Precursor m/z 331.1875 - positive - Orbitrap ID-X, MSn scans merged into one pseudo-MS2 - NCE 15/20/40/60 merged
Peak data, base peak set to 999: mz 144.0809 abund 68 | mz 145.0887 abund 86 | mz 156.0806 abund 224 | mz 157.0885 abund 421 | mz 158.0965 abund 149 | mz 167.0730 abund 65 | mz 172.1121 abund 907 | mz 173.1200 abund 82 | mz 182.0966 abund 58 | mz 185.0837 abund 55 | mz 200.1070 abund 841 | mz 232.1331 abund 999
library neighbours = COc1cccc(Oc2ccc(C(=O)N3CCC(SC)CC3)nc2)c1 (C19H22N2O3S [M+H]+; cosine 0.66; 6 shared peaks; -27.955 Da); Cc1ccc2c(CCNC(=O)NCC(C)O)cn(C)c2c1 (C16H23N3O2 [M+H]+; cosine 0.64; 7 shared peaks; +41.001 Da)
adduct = [M+H]+
formula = C16H22N6O2
smiles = COC(=O)N1CCCC(Nc2nnn(C)n2)c2cc(C)cc(C)c21
